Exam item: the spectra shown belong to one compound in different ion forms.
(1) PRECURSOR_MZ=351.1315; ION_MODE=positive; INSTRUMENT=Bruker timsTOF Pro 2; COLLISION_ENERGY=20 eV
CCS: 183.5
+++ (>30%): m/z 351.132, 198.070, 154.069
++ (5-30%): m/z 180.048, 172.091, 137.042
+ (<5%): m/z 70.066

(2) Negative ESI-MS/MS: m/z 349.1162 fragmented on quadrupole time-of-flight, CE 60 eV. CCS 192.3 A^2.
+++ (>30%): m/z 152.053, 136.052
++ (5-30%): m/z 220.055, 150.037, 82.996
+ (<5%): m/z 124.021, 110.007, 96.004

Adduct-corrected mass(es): 350.1242 from 351.1315 as [M+H]+, 350.1235 from 349.1162 as [M-H]-.
- Formula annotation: C16H22N4OS2
- Can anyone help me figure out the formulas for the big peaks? from the [M+H]+ precursor, 198.070 C8H12N3OS+; 180.048 C9H10NOS+; 172.091 C7H14N3S+; 154.069 C8H12NS+; 137.042 C8H9S+
- Please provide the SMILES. c1ccsc1C1CCCN1C(=O)Nc1nnc(C(CC)CC)s1
